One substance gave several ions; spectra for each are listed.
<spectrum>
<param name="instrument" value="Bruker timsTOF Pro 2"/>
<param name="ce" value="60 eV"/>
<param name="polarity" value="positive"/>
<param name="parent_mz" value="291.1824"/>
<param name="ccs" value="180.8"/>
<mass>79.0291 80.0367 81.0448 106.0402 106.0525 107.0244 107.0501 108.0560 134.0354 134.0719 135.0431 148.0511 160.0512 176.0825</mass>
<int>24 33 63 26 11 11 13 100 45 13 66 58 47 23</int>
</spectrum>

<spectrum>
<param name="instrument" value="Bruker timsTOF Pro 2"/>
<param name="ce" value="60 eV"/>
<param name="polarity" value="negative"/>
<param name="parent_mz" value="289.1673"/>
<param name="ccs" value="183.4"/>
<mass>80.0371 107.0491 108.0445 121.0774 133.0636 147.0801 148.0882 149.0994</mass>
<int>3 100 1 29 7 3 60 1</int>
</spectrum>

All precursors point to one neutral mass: 290.1751 from 291.1824 as [M+H]+, 290.1746 from 289.1673 as [M-H]-.
Formula	C15H22N4O2
Fragments	from the [M+H]+ precursor, 160.0512 C8H6N3O+, 148.0511 C7H6N3O+, 134.0354 C6H4N3O+, 108.0560 C5H6N3+, 81.0448 C4H5N2+
Smiles	C1C(NC(=O)Nc2cnc(CC3CC3)nc2)CC1OCC
